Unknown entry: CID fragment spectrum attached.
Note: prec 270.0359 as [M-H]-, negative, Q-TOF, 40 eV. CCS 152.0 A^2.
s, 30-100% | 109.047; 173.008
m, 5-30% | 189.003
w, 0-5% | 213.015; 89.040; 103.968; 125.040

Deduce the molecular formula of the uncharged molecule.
C10H10FN3O3S
Which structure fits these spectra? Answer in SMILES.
Cc1cc(F)ccc1S(=O)(=O)Nc1nonc1C
What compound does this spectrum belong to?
4-fluoro-2-methyl-N-(4-methyl-1,2,5-oxadiazol-3-yl)benzene-1-sulfonamide
